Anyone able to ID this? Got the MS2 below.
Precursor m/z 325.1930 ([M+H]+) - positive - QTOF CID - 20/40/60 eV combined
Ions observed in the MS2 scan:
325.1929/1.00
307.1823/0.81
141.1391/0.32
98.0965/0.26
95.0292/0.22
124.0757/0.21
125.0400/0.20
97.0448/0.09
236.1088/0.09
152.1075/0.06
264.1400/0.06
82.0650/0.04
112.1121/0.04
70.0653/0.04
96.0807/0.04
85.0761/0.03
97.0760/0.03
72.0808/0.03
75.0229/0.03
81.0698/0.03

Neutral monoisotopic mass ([M+H]+): 325.1930 - 1.0073 = 324.1857 Da
27 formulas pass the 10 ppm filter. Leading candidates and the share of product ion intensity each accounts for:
C10H25FN8OS +0.4 ppm, 81%
C17H25FN2O3 +2.5 ppm, 100%
C10H22F2N8O2 +7.2 ppm, 52%
The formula C17H25FN2O3 best accounts for the observed fragments, at +2.5 ppm and RDBE 6.
With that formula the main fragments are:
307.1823 C17H24FN2O2+, loss of water (H2O)
141.1391 C8H17N2+, loss of C9H9FO3
124.0757 C7H10NO+, loss of C10H16FNO2
98.0965 C6H12N+, loss of C11H14FNO3
95.0292 C6H4F+, loss of C11H22N2O3
For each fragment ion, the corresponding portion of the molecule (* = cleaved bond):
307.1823 *C(C)(C)CN1CCN(C(=O)CCOc2cccc(F)c2)CC1
141.1391 *N1CCN(CC(*)(C)C)CC1
95.0292 *c1cccc(F)c1
It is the C17H25FN2O3 compound drawn as CC(C)(O)CN1CCN(C(=O)CCOc2cccc(F)c2)CC1.
